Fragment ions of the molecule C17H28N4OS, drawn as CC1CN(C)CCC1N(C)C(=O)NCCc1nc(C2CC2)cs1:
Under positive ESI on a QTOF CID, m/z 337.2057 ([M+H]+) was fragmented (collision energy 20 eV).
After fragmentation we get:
143.1551  100% "C8H19N2+" | 337.2060  38% "C17H29N4OS+" | 195.0595  35% "C9H11N2OS+" | 112.1125  21% "C7H14N+" | 169.1339  4% "C9H17N2O+" | 197.0563  2%
CCS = 184.5
